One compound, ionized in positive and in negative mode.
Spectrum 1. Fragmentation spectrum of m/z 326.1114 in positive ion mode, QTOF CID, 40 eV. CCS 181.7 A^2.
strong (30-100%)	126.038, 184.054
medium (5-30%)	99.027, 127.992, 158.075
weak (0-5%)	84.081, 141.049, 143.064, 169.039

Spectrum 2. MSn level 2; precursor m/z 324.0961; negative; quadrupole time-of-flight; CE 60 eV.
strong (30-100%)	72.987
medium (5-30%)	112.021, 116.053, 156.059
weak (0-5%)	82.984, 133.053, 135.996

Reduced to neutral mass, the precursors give 325.1041 from 326.1114 as [M+H]+, 325.1034 from 324.0961 as [M-H]-.
{"formula": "C13H19N5OS2", "fragments": "from the [M+H]+ precursor, 184.054 C7H10N3OS+; 158.075 C6H12N3S+; 141.049 C6H9N2S+; 127.992 C3H2N3OS+; 126.038 C6H8NS+", "smiles": "CCc1cnc(CNC(=O)Nc2nnc(C(C)(C)C)s2)s1"}
